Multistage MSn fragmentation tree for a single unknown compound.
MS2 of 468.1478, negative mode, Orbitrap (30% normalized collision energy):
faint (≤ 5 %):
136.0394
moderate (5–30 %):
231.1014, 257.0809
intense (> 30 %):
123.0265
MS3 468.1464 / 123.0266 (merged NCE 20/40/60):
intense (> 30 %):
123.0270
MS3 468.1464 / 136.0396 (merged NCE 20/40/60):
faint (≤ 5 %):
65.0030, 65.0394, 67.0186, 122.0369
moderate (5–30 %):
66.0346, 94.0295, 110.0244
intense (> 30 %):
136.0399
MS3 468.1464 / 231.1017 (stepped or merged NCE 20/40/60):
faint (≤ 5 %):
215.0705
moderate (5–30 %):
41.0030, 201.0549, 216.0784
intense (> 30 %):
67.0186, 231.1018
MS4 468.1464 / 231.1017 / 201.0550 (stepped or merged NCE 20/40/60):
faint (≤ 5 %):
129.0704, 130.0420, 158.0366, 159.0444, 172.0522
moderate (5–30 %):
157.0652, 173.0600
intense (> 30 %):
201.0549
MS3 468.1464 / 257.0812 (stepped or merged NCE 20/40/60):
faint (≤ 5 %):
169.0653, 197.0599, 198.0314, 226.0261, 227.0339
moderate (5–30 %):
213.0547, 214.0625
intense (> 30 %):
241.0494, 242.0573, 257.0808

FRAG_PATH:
C25H26NO6S-, minus C18H19NO6 gives C7H7S-
C25H26NO6S-, minus C11H11NO3S gives C14H15O3-, minus C2H6 gives C12H9O3-
C25H26NO6S-, minus C10H13NO2S gives C15H13O4-
1. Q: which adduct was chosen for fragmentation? [M-H]-
2. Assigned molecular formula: C25H27NO6S
3. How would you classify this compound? Organic acids and derivatives / Carboxylic acids and derivatives
4. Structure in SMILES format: COc1ccc2c(C)c(CCC(=O)NC(CSCc3ccccc3)C(=O)O)c(=O)oc2c1C
5. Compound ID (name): EiM07-20368
